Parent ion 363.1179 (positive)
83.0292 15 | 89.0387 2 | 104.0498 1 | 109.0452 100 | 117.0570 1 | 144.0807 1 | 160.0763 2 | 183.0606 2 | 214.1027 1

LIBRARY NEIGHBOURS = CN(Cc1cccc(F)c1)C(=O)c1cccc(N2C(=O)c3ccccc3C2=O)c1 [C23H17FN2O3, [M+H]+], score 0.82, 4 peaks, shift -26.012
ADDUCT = [M+H]+
FORMULA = C18H19FN2O3S
FRAGMENTS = 109.0452 C7H6F+
DIAGNOSTIC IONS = 109.0452 = fluorobenzyl
GROUPS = lactam; sulfonamide; benzene ring; aryl fluoride
SMILES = CN(Cc1ccccc1F)S(=O)(=O)c1ccc(N2CCCC2=O)cc1
INSTRUMENT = Bruker timsTOF Pro 2
COLLISION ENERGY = 60 eV
CCS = 182.1
